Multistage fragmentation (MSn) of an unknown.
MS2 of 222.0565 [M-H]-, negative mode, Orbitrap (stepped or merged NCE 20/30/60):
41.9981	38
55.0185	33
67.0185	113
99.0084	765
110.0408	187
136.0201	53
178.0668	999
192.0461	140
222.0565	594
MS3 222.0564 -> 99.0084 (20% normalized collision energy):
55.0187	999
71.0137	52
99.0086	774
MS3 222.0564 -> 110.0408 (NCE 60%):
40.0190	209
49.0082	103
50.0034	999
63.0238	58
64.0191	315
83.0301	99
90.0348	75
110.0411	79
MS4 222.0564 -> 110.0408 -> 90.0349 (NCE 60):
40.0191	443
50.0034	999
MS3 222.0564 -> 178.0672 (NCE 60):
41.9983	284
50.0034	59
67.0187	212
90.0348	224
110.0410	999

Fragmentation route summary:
C11H9FNO3- -(C7H6FN)-> C4H3O3-
C11H9FNO3- -(C5H4O3)-> C6H5FN- -(FH)-> C6H4N-
C11H9FNO3- -(CO2)-> C10H9FNO-
Neutral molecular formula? C11H10FNO3
Suggested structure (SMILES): O=C(O)C1CC(=O)N(c2ccc(F)cc2)C1
